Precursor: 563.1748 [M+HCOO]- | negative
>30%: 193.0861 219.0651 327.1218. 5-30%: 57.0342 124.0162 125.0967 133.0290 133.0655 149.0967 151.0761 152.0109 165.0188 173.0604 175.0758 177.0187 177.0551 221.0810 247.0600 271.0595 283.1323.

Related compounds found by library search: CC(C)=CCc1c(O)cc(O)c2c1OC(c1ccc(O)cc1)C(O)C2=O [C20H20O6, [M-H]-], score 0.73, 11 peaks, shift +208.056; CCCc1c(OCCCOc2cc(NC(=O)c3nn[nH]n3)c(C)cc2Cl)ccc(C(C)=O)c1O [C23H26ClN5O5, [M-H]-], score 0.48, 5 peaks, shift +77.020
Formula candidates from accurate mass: C20H35ClO13 (0.0 ppm), C19H36Cl2F4N2O3S (+1.2 ppm), C26H30O11 (-4.3 ppm), C30H27FO7 (+4.9 ppm); 230 CHNOPSFCl formulas within 5 ppm
Identify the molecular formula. C26H30O11
Assigned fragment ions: 327.1218 C19H19O5-, 283.1323 C18H19O3-, 219.0651 C12H11O4-, 193.0861 C11H13O3-, 124.0162 C6H4O3-
Which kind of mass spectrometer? Orbitrap ID-X
Energy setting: NCE 60
